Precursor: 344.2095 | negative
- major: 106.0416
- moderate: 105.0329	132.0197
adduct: [M-H]-
formula: C18H27N5O2
precursor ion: C18H26N5O2-
fragments: 132.0197 C6H2N3O-, 106.0416 C5H4N3-
smiles: CC(C)(C)n1cc(C#N)cc1NC(=O)NCCC(=O)N1CCCCC1
instrument: Bruker timsTOF Pro 2
collision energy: 60 eV
ccs: 189.1
